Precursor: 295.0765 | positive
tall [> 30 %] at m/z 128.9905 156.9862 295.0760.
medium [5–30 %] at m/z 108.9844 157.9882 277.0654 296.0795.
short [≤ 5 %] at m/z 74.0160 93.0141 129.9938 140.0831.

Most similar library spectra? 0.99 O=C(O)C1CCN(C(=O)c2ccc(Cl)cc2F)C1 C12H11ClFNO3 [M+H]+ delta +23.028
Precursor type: [M+H]+
Best-fit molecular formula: C13H12ClFN4O
Annotated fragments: 277.0654 C13H11ClFN4+; 156.9862 C7H3ClFO+; 128.9905 C6H3ClF+; 108.9844 C6H2Cl+
Canonical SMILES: Cc1nnc(NC(=O)c2ccc(F)cc2Cl)n1C1CC1
Instrument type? Bruker timsTOF Pro 2
Collision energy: stepped 20/40/60 eV
